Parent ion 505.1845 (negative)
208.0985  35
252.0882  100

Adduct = [2M-H]-
Formula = C12H15NO5
Smiles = O=C(O)c1ccc(C(=O)NCC2CCCOC2)o1
Instrument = Bruker timsTOF Pro 2
Collision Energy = 20 eV
Ccs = 224.0
